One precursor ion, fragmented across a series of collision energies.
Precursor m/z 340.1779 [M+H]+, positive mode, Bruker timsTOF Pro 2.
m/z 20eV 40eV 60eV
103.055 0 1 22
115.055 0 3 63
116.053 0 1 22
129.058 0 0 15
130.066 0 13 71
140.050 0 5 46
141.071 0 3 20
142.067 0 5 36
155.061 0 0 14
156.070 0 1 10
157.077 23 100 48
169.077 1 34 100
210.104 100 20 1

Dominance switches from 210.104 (C13H12N3+) to 169.077 (C11H9N2+) across the collision energy range.
- Assigned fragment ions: 210.104 C13H12N3+; 169.077 C11H9N2+; 157.077 C10H9N2+; 156.070 C10H8N2+; 155.061 C10H7N2+; 142.067 C10H8N+; 140.050 C10H6N+
- What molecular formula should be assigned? C18H21N5O2
- Inferred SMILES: N#CCCn1cc(CN2CCOC(C(N)=O)C2)c(-c2ccccc2)n1
